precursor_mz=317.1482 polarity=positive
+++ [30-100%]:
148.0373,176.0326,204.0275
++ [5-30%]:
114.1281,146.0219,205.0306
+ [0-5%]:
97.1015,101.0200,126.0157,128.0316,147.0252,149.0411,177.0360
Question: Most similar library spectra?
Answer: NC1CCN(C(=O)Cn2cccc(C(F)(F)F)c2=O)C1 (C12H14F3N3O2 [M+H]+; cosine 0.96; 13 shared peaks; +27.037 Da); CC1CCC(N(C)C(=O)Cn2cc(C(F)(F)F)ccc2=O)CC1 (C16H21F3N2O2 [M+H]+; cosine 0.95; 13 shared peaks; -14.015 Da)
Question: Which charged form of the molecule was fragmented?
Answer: [M+H]+
Question: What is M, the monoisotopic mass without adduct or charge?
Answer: 316.1399
Question: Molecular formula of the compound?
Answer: C15H19F3N2O2
Question: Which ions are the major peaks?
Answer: 204.0275 C8H5F3NO2+; 176.0326 C7H5F3NO+; 148.0373 C6H5F3N+; 146.0219 C6H3F3N+; 114.1281 C7H16N+; 97.1015 C7H13+
Question: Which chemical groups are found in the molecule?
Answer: amide, pyridine, trifluoromethyl
Question: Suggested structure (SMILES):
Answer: CC1CCCCC1NC(=O)Cn1cccc(C(F)(F)F)c1=O
Question: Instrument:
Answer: Bruker timsTOF Pro 2
Question: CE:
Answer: stepped 20/40/60 eV
Question: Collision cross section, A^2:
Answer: 172.8
